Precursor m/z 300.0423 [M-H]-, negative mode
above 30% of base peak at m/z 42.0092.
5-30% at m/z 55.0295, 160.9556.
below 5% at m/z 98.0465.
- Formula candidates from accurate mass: C11H13Cl2N5O (-0.5 ppm), C10H7N9OS (+0.5 ppm), C17H7N3O3 (+2.8 ppm), C15H9F2N3S (+3.5 ppm), C7H14ClFN5O3P (-3.7 ppm); 29 CHNOPSFCl formulas within 5 ppm
- Molecular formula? C11H13Cl2N5O
- Predicted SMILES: CCOc1c(Cl)cc(Cl)cc1CNc1nnnn1C
- Instrument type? Orbitrap ID-X
- Energy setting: NCE 60%
